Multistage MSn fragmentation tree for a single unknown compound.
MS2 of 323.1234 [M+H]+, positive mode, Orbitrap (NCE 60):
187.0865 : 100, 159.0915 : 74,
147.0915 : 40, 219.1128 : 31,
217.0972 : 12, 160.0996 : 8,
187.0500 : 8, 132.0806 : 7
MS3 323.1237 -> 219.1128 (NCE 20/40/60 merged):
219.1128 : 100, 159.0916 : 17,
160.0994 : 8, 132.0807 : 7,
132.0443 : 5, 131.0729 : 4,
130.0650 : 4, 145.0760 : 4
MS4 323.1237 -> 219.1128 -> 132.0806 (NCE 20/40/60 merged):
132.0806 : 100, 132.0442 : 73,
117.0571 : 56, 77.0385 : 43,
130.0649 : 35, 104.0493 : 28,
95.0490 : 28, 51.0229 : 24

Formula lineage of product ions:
C15H19N2O6+ -(C3H4O4)-> C12H15N2O2+ -(C3H5NO2)-> C9H10N+
Question: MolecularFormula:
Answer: C15H18N2O6
Question: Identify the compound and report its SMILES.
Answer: COC(=O)N1CCCc2cc(NC(=O)COCC(=O)O)ccc21
